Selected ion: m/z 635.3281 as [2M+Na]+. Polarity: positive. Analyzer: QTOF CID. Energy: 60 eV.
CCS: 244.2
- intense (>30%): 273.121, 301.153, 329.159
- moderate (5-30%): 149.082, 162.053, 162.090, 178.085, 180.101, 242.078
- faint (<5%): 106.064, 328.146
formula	C15H22N4O3
smiles	O=C(O)CCC1CCCCN1C(=O)Cn1cc(C2CC2)nn1
